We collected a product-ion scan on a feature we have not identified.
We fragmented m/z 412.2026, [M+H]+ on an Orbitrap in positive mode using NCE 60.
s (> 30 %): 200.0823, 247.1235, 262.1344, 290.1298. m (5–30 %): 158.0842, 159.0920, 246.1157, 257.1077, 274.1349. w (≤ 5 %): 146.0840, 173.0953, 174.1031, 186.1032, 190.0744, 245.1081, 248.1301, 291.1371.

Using [M+H]+, the arithmetic 412.2026 - 1.0073 gives 411.1953 Da for M.
Accurate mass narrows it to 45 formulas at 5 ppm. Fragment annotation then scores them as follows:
C26H25N3O2 +1.6 ppm, 99%
C16H23F2N9O2 +2.5 ppm, 99%
C16H26FN9OS -2.9 ppm, 99%
Result: C26H25N3O2 (+1.6 ppm, RDBE 16). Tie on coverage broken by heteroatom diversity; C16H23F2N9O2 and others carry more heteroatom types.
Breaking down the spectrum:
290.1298 C18H16N3O+, loss of C8H10O
274.1349 C18H16N3+, loss of C8H10O2
262.1344 C17H16N3+, loss of C9H10O2
247.1235 C17H15N2+, loss of C9H11NO2
246.1157 C17H14N2+, loss of C9H12NO2
200.0823 C11H10N3O+, loss of C15H16O
159.0920 C10H11N2+, loss of C16H15NO2
Fragment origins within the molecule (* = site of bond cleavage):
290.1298 *Cc1ccccc1C(=O)Nc1ccc2nc(C)cc(N)c2c1
200.0823 *C(=O)Nc1ccc2nc(C)cc(N)c2c1
159.0920 *c1ccc2nc(C)cc(N)c2c1
State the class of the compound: Quinolines and derivatives / Aminoquinolines and derivatives
With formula C26H25N3O2, the structure that explains the spectrum is CCc1ccc(OCc2ccccc2C(=O)Nc2ccc3nc(C)cc(N)c3c2)cc1.
